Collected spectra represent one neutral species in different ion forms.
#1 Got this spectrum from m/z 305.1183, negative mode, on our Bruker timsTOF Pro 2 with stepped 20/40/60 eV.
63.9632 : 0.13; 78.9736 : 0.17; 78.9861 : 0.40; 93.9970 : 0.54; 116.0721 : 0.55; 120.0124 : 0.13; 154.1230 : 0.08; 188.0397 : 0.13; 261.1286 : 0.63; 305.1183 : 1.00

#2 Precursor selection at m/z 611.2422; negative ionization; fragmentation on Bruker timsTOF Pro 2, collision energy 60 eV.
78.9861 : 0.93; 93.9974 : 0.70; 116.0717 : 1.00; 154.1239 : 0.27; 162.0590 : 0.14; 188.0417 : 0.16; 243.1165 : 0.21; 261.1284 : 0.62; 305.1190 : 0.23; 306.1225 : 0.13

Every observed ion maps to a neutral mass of 306.1256 from 305.1183 as [M-H]-; 306.1247 from 611.2422 as [2M-H]-.
{"formula": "C12H22N2O5S", "fragments": "from the [2M-H]- precursor, 243.1165 C11H19N2O2S-; 154.1239 C9H16NO-; 116.0717 C5H10NO2-; 93.9974 CH4NO2S-; 78.9861 CH3O2S-", "name": "2-[1-(1-methanesulfonylpiperidin-4-yl)-N-(propan-2-yl)formamido]acetic acid", "smiles": "CC(C)N(CC(=O)O)C(=O)C1CCN(S(C)(=O)=O)CC1"}
